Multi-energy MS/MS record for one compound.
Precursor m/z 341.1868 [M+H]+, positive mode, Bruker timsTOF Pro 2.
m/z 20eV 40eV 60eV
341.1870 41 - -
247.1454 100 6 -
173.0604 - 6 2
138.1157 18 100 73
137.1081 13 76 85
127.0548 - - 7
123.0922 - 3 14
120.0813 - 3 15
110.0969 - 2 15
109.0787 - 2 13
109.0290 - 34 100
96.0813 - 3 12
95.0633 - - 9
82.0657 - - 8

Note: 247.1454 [C14H19N2O2+] is the top peak at low CE, replaced by 109.0290 [C6H5O2+] once the energy is high.
- Exercise: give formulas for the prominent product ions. 247.1454 C14H19N2O2+, 138.1157 C8H14N2+, 137.1081 C8H13N2+, 123.0922 C7H11N2+, 120.0813 C8H10N+, 110.0969 C7H12N+, 109.0290 C6H5O2+, 96.0813 C6H10N+
- Neutral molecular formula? C20H24N2O3
- Annotation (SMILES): O=C(c1occc1COc1ccccc1)N1CCN2CCCCC2C1
